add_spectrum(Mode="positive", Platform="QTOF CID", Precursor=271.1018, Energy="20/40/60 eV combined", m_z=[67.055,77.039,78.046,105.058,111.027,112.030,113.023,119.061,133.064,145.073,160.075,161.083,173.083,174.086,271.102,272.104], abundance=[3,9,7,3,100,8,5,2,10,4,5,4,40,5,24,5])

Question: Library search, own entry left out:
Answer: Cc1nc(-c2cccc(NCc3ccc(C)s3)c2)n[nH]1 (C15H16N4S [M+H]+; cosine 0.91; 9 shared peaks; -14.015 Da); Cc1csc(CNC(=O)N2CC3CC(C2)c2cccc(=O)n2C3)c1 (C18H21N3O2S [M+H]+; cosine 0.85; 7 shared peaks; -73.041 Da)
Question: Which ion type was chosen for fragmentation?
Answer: [M+H]+
Question: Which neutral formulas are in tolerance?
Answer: C11H15FN4OS (-2.0 ppm), C14H14N4S (+2.2 ppm), C13H16ClFN2O (+3.7 ppm); 25 CHNOPSFCl formulas within 10 ppm
Question: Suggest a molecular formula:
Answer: C14H14N4S
Question: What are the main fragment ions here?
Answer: 173.083 C9H9N4+; 161.083 C8H9N4+; 160.075 C8H8N4+; 111.027 C6H7S+; 78.046 C6H6+; 77.039 C6H5+
Question: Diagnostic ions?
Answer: 77.039 = phenyl
Question: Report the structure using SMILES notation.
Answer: Cc1ccc(CNc2cccc(-c3nnc[nH]3)c2)s1
Question: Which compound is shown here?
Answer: N-[(5-methylthiophen-2-yl)methyl]-3-(4H-1,2,4-triazol-3-yl)aniline
